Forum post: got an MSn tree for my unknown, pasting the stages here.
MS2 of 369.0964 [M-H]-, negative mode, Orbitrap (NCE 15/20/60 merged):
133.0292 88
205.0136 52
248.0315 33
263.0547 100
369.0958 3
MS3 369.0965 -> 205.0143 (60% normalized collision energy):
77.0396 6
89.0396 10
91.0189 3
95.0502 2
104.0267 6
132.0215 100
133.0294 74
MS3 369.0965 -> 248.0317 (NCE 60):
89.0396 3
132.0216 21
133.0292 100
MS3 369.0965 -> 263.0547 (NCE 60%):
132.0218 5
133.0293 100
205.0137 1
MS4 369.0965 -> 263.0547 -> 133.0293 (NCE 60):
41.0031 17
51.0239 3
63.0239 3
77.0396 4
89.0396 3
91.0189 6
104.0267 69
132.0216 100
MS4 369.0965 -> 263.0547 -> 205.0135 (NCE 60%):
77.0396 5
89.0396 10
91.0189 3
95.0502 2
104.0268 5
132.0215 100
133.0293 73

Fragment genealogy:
C20H17O7- -(C10H12O2)-> C10H5O5-
C20H17O7- -(C8H9O)-> C12H8O6-
C20H17O7- -(C7H6O)-> C13H11O6- -(C5H6O4)-> C8H5O2-
C20H17O7- -(C7H6O)-> C13H11O6- -(C3H6O)-> C10H5O5-
formula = C20H18O7
smiles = COC(=O)C1(Cc2ccc(O)cc2)OC(=O)C(OC)=C1c1ccc(O)cc1
name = 2-O-methylbutyrolactone II
